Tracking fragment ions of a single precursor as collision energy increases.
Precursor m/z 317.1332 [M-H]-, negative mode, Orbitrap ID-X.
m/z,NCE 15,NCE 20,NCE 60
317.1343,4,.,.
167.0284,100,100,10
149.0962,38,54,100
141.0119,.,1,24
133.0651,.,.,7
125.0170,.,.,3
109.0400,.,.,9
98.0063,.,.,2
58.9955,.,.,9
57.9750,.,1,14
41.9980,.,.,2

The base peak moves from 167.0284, C7H7N2OS-, at the lowest energy to 149.0962, C10H13O-, at the highest.
So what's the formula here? C17H22N2O2S. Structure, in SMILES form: Cc1cc(=O)nc(SCCOc2ccc(C(C)(C)C)cc2)[nH]1.
